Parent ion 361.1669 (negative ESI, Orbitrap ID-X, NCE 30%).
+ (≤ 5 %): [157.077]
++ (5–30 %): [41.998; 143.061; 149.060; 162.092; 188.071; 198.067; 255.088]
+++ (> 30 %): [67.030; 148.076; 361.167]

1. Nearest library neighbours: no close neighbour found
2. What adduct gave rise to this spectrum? [M-H]-
3. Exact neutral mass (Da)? 362.1743
4. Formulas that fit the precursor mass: C13H23F5N4O2 (+0.2 ppm), C21H22N4O2 (-0.3 ppm), C11H20F2N10O2 (+0.8 ppm), C9H25F2N8O3P (-3.7 ppm); 33 CHNOPSFCl formulas within 5 ppm
5. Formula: C21H22N4O2
6. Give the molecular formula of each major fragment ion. 255.088 C13H11N4O2-; 198.067 C11H8N3O-; 188.071 C11H10NO2-; 162.092 C10H12NO-; 148.076 C9H10NO-; 143.061 C9H7N2-; 67.030 C3H3N2-; 41.998 CNO-
7. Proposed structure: O=C(NCC(=O)NCc1ccccc1-n1ccnc1)c1cc(C)cc(C)c1
